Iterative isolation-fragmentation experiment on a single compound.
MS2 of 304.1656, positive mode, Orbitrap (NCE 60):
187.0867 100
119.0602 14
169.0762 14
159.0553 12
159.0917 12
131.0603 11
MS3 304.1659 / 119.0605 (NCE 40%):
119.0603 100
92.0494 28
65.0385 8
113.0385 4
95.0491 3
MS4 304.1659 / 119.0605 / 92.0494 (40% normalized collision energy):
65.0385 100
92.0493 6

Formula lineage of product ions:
C16H22N3O3+, minus C9H15NO3 gives C7H7N2+, minus CHN gives C6H6N+
1. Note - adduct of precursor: [M+H]+
2. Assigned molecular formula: C16H21N3O3
3. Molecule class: Benzodiazines
4. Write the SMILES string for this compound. C(CCOC(=O)NC)c1nc2ccccc2n(CCC)c1=O
5. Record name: Bamaquimast
